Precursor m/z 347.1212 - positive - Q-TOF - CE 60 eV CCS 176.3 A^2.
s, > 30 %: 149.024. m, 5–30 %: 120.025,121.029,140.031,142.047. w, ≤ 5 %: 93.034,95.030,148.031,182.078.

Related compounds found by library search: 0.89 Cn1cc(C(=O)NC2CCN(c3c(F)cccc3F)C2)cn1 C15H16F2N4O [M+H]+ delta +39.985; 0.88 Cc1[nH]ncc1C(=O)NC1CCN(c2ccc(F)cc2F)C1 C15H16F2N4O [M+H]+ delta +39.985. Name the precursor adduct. [M+H]+. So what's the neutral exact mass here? 346.1129. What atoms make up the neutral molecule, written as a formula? C18H16F2N2O3. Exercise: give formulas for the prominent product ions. 149.024 C8H5O3+; 140.031 C7H4F2N+; 121.029 C7H5O2+. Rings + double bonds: 11. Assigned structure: O=C(NC1CCN(c2c(F)cccc2F)C1)c1cccc2c1OCO2.
